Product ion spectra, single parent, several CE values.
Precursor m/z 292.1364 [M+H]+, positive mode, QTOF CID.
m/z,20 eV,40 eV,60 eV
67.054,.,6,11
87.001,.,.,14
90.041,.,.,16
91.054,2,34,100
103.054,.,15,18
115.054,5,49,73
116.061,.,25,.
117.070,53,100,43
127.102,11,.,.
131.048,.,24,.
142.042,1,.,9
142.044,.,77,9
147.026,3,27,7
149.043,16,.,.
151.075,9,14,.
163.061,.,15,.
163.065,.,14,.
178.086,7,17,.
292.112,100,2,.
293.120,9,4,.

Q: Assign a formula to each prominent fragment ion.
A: 163.065 C6H13NO2S+, 149.043 C9H9S+, 147.026 C9H7S+, 117.070 C9H9+, 116.061 C9H8+, 115.054 C9H7+, 103.054 C8H7+, 91.054 C7H7+
Q: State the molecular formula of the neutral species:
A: C16H21NO2S
Q: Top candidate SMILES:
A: C1CCC(NC(=O)CS(=O)CC=Cc2ccccc2)C1
